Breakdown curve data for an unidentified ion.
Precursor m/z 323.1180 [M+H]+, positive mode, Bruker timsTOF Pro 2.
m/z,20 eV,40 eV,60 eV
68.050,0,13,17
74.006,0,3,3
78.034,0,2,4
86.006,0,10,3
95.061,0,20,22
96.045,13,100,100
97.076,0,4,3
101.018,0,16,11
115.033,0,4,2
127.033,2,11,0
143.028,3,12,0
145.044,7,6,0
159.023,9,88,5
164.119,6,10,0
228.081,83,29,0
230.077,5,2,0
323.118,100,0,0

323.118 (C14H19N4O3S+) dominates at low energy and 96.045 (C5H6NO+) at high energy.
{"fragments": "228.081 C9H14N3O2S+, 143.028 C5H7N2OS+, 101.018 C3H5N2S+, 96.045 C5H6NO+, 95.061 C5H7N2+, 68.050 C4H6N+", "formula": "C14H18N4O3S", "smiles": "Cc1nc(S(=O)(=O)N2CCC(Oc3cccnc3)C2)cn1C"}
